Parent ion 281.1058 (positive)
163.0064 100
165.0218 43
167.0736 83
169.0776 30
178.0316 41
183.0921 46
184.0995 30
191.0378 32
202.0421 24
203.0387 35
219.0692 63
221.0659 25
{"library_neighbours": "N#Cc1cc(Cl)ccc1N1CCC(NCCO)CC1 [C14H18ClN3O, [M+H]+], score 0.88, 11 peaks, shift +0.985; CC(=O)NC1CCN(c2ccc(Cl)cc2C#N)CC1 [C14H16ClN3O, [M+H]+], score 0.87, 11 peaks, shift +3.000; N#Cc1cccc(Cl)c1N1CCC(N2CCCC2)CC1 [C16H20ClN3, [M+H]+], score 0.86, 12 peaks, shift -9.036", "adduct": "[M+H]+", "formula": "C14H17ClN2O2", "smiles": "N#Cc1cccc(Cl)c1N1CCCC(OCCO)C1", "instrument": "Bruker timsTOF Pro 2", "collision_energy": "40 eV", "ccs": "156.3"}
